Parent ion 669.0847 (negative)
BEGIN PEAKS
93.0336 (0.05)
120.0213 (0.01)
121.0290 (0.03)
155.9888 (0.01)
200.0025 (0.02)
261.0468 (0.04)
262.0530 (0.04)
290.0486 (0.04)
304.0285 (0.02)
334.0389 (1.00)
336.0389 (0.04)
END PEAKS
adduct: [2M-H]-
formula: C15H13NO6S
fragments: 334.0389 C15H12NO6S-; 290.0486 C14H12NO4S-; 262.0530 C13H12NO3S-; 93.0336 C6H5O-
smiles: O=C(O)c1cccc(CNS(=O)(=O)c2ccc3c(c2)OCO3)c1
instrument: Bruker timsTOF Pro 2
collision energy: stepped 20/40/60 eV
ccs: 244.5
